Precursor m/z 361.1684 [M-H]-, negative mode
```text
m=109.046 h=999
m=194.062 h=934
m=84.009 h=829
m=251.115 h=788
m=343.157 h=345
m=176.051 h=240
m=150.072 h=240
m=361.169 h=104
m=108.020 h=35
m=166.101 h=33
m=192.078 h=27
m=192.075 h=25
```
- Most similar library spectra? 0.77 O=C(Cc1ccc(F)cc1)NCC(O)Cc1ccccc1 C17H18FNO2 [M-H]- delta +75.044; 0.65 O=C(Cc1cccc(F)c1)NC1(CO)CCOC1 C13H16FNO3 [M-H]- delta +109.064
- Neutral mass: 362.1754
- Formulas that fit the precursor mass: C18H23FN4O3 (+0.7 ppm), C11H23FN10OS (-1.2 ppm), C13H27ClN8S (-3.1 ppm), C16H28FN2O4P (-3.9 ppm), C18H26N4O2S (-5.4 ppm); 62 CHNOPSFCl formulas within 10 ppm
- Assigned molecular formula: C18H23FN4O3
- Give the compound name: 1-[3-(3-fluorophenyl)-2-hydroxypropyl]-3-{1-[(oxolan-2-yl)methyl]-1H-pyrazol-4-yl}urea
- Structure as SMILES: O=C(NCC(O)Cc1cccc(F)c1)Nc1cnn(CC2CCCO2)c1
- Instrument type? Bruker timsTOF Pro 2
- Collision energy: 20/40/60 eV combined
- Collision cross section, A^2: 196.1
